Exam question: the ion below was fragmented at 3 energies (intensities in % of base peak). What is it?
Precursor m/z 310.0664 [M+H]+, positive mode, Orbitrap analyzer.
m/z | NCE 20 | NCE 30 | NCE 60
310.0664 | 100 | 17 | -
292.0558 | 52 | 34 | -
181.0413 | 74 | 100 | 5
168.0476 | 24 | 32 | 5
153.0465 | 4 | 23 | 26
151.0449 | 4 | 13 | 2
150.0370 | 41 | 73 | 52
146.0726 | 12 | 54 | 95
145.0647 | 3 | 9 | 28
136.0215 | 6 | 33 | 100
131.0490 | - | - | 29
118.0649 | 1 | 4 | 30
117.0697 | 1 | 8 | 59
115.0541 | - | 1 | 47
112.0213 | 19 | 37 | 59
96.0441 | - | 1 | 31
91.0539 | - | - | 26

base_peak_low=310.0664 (C15H17ClNO2S+); base_peak_high=136.0215 (C7H6NS+)
fragments: 292.0558 C15H15ClNOS+; 181.0413 C10H10ClO+; 168.0476 C8H10NOS+; 153.0465 C9H10Cl+; 151.0449 C8H9NS+; 150.0370 C8H8NS+; 145.0647 C10H9O+; 136.0215 C7H6NS+
formula: C15H16ClNO2S
smiles: Cc1cc(OCC(O)CSc2ccccn2)ccc1Cl
